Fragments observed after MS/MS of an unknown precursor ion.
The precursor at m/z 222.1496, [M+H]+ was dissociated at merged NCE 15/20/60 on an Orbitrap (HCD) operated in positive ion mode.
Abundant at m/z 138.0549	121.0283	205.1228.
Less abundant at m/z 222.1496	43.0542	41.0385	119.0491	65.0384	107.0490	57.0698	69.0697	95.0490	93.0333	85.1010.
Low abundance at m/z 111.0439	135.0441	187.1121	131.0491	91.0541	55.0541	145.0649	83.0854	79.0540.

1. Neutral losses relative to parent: H3N (ammonia) to 205.1228
2. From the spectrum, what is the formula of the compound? C13H19NO2
3. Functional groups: amide; benzene ring
4. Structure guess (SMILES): CCCCCCOc1ccccc1C(N)=O
5. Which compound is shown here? exalamide
